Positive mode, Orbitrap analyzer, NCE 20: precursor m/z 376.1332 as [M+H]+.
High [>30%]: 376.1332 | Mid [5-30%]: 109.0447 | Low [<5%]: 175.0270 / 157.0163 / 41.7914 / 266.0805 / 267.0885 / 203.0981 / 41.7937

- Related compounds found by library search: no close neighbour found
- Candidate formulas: C18H19ClFN5O (-0.8 ppm), C14H28F2NO2PS2 (-2.1 ppm), C16H18FN7OS (-4.9 ppm); 51 CHNOPSFCl formulas within 5 ppm
- Which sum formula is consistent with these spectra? C18H19ClFN5O
- Exercise: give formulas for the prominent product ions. 157.0163 C6H6ClN2O+, 109.0447 C7H6F+
- Functional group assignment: amide, benzene ring, pyrazole, aryl fluoride, aryl chloride
- 2D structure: CCn1cc(Cl)c(C(=O)Nc2c(C)nn(Cc3cccc(F)c3)c2C)n1
